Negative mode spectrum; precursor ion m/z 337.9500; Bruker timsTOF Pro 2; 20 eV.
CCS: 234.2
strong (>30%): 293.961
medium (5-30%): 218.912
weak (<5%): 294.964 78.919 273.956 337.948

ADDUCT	[M-H]-
NEUTRAL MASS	338.9576
FORMULA	C10H11BrFNO4S
FRAGMENTS	293.961 C9H10BrFNO2S-, 218.912 C6H4BrO2S-, 78.919 Br-
DIAGNOSTIC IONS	78.919 = bromide
SMILES	O=C(O)c1ccc(Br)cc1S(=O)(=O)NCCCF
